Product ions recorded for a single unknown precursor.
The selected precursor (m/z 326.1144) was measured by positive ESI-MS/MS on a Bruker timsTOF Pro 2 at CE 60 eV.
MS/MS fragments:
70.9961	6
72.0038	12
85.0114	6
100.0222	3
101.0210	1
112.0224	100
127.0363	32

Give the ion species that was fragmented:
[M+H]+
Candidate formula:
C15H17F2N3OS
Can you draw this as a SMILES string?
c1(F)cccc(F)c1CC(C)NC(=O)NCc1nc(C)cs1
What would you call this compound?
1-[1-(2,6-difluorophenyl)propan-2-yl]-3-[(4-methyl-1,3-thiazol-2-yl)methyl]urea
